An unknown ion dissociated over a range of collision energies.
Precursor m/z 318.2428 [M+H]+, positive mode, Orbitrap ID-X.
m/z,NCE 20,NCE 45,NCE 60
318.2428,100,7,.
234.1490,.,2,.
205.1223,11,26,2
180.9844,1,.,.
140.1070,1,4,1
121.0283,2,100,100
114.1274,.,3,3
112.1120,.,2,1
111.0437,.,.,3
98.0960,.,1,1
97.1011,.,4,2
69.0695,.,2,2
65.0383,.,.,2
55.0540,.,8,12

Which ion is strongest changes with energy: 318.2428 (C20H32NO2+) at the low end, 121.0283 (C7H5O2+) at the high end.
fragments	205.1223 C13H17O2+, 121.0283 C7H5O2+, 55.0540 C4H7+
formula	C20H31NO2
smiles	CCCCCCOc1ccc(C(=O)N2CC(C)CC(C)C2)cc1
name	(3,5-dimethylpiperidin-1-yl)[4-(hexyloxy)phenyl]methanone
